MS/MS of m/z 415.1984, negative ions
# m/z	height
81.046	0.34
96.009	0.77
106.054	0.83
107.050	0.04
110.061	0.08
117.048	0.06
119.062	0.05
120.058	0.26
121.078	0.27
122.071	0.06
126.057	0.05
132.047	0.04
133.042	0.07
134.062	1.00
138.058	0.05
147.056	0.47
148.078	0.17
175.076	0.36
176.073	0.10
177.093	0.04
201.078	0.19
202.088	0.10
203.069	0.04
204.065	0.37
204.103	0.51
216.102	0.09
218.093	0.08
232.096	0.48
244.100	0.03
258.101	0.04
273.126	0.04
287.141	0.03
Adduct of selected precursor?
[M+HCOO]-
Formula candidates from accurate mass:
C10H24F2N10O3 (+0.3 ppm), C20H26N4O3 (-0.8 ppm), C11H28FN8O3P (-1.1 ppm), C17H32F2O4S (+3.4 ppm); 57 CHNOPSFCl formulas within 10 ppm
Suggest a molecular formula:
C20H26N4O3
Which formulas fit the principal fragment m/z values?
204.103 C12H14NO2-; 147.056 C8H7N2O-; 134.062 C8H8NO-; 106.054 C6H6N2-; 96.009 C4H2NO2-
Unsaturation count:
10
Structural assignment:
CCN1C(=O)CC(C(=O)NCc2cc(C)cc(OC)c2)C1c1nccn1C
Instrument:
Bruker timsTOF Pro 2
CE:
60 eV
Collision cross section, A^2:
199.0
